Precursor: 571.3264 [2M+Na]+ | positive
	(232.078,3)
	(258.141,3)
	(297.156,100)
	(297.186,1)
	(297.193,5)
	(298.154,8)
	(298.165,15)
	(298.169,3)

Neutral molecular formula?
C16H22N2O2
Looking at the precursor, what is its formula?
C32H44N4NaO4+
Annotation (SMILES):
Cc1ccc(C(N)=O)cc1NC(=O)C1C(C)(C)C1(C)C
What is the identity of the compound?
4-methyl-3-(2,2,3,3-tetramethylcyclopropaneamido)benzamide
MS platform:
Bruker timsTOF Pro 2
CE:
60 eV
CCS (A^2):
237.8
